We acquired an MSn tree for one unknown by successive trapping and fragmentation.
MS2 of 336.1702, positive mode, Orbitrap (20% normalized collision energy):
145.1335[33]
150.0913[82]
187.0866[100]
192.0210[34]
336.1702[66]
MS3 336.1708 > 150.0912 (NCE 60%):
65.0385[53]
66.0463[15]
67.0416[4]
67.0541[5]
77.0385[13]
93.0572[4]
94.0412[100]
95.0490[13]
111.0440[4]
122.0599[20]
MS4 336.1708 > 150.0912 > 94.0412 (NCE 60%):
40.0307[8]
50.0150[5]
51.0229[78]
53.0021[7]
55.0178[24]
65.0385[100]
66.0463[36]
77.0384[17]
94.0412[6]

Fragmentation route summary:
C20H22N3O2+ -(C11H10N2O)-> C9H12NO+ -(C3H6N)-> C6H6O+
adduct	[M+H]+
formula	C20H21N3O2
smiles	CCOc1ccc(N2CC(c3nc4ccc(C)cc4[nH]3)CC2=O)cc1
